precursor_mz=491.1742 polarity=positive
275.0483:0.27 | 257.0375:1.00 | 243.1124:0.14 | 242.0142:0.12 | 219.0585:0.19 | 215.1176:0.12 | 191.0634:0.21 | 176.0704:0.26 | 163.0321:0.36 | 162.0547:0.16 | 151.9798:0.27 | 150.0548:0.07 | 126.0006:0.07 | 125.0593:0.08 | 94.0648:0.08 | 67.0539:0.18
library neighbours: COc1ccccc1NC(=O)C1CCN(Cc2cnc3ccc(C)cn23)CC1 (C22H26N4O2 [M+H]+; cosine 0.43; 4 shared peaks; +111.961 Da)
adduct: [M+H]+
formula: C26H26N4O4S
fragments: 257.0375 C13H9N2O2S+, 219.0585 C11H11N2OS+, 176.0704 C10H10NO2+, 162.0547 C9H8NO2+, 67.0539 C5H7+
class: Organoheterocyclic compounds / Thienopyrimidines
smiles: COc1cccc(NC(=O)C2CCCN(c3nc4ccsc4c(=O)n3-c3cccc(OC)c3)C2)c1
name: N-(3-METHOXYPHENYL)-1-[3-(3-METHOXYPHENYL)-4-OXO-3H,4H-THIENO[3,2-D]PYRIMIDIN-2-YL]PIPERIDINE-3-CARBOXAMIDE
instrument: Orbitrap ID-X
collision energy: 60% (normalized)
